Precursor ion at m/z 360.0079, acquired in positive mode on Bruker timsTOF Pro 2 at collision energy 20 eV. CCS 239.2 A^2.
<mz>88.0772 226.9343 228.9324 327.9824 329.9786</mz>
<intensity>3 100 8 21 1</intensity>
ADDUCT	[M+H]+
FORMULA	C13H14BrNO6
SMILES	COCCN(CC(=O)O)C(=O)c1cc(Br)c2c(c1)OCO2
